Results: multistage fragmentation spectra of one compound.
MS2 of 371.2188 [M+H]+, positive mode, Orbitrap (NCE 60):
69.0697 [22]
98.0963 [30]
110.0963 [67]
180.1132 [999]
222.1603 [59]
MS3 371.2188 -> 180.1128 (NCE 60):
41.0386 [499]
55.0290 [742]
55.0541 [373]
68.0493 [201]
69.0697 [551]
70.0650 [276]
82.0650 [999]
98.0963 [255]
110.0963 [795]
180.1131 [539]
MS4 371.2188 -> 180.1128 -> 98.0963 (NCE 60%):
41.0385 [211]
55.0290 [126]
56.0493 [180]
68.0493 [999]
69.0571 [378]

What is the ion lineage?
C19H27N6O2+ -(C10H13N3O)-> C9H14N3O+ -(C3H2N2O)-> C6H12N+
Question: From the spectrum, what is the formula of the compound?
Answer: C19H26N6O2
Question: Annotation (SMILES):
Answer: C1CC(COc2ccc3nc(C)cn3n2)CCN1Cc1nc(C(C)C)no1
